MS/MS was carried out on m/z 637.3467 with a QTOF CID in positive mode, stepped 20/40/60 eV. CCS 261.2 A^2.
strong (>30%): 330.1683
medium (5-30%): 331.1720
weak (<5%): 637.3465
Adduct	[2M+Na]+
Formula	C17H25NO4
